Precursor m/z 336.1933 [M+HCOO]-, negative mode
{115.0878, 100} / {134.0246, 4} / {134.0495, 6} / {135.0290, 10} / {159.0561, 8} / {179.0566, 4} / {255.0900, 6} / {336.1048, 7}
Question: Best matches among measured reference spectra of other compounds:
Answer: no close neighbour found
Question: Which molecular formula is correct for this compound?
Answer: C16H25N3O2
Question: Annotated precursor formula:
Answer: C17H26N3O4-
Question: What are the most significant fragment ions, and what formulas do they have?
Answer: 115.0878 C5H11N2O-
Question: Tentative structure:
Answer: CCCNC(=O)CNC(=O)NCC(C)c1cccc(C)c1
Question: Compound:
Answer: 2-({[2-(3-methylphenyl)propyl]carbamoyl}amino)-N-propylacetamide
Question: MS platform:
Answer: Bruker timsTOF Pro 2
Question: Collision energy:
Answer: stepped 20/40/60 eV
Question: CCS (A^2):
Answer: 187.4
